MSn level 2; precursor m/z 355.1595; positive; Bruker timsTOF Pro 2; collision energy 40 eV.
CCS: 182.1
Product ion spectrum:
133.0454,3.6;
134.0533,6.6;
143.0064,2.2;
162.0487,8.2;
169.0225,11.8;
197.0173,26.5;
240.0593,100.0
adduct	[M+H]+
formula	C18H24ClFN2O2
rdbe	7
groups	amide, tertiary amine, benzene ring, morpholine, aryl fluoride, aryl chloride
smiles	CC1(C)COCCN1CCNC(=O)C1CC1c1c(F)cccc1Cl
